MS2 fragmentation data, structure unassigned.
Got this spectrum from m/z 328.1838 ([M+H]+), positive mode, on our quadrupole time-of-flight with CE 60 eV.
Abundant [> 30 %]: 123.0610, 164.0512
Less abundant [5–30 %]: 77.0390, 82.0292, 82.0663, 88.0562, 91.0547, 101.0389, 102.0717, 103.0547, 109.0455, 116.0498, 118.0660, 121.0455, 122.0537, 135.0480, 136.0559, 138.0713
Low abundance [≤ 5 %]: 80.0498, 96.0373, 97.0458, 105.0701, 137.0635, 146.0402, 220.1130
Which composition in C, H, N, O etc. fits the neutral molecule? C16H23F2N3O2
Proposed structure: CN(C)Cc1cc(CNC(=O)N2CC(F)CC2CO)ccc1F
Assigned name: N-({3-[(dimethylamino)methyl]-4-fluorophenyl}methyl)-4-fluoro-2-(hydroxymethyl)pyrrolidine-1-carboxamide
